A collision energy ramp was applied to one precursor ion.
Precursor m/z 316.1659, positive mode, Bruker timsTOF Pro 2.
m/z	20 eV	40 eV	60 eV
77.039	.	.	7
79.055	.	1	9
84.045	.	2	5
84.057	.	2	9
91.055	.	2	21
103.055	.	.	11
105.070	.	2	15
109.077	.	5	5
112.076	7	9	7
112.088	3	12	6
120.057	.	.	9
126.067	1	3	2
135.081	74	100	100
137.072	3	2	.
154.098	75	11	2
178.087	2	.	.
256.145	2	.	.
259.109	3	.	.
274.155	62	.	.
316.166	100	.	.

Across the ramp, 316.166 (C17H22N3O3+) is the base peak at the low end and 135.081 (C9H11O+) at the high end.
Question: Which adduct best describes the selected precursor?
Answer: [M+H]+
Question: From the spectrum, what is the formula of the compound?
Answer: C17H21N3O3
Question: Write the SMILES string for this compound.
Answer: c1(C2CC(=O)N(CC)C2)noc(Cc2ccc(OC)cc2C)n1
